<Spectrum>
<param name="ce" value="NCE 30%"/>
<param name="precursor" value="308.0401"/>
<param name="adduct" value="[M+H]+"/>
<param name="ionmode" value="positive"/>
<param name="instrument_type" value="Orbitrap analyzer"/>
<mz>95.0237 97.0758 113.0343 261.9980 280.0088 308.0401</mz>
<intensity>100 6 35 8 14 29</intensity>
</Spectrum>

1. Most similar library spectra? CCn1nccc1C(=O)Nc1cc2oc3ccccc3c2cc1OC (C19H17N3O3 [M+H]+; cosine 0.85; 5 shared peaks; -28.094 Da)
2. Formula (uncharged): C13H14BrN3O
3. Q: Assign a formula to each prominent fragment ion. 280.0088 C11H11BrN3O+; 261.9980 C11H9BrN3+; 95.0237 C4H3N2O+
4. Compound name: N-(4-bromo-3-methylphenyl)-1-ethyl-1H-pyrazole-5-carboxamide
5. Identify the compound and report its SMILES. CCn1nccc1C(=O)Nc1ccc(Br)c(C)c1
